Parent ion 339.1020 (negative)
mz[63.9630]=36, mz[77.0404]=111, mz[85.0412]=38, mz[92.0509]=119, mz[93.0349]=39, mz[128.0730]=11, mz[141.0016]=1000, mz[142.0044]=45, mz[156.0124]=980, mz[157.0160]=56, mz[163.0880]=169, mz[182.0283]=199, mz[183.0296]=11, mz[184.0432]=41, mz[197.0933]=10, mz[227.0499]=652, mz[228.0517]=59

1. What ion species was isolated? [M-H]-
2. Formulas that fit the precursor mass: C15H20N2O5S (0.0 ppm), C10H18ClF5N4O (+1.0 ppm), C21H15F3O (+5.2 ppm), C15H17FN2O6 (+6.5 ppm); 87 CHNOPSFCl formulas within 10 ppm
3. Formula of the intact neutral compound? C15H20N2O5S
4. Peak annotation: 227.0499 C9H11N2O3S-, 182.0283 C8H8NO2S-, 163.0880 C9H11N2O-, 156.0124 C6H6NO2S-, 141.0016 C6H5O2S-
5. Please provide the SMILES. CC(NS(=O)(=O)c1ccccc1)C(=O)NC(CC(=O)O)C1CC1
6. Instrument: Bruker timsTOF Pro 2
7. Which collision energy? 40 eV
8. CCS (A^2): 173.8
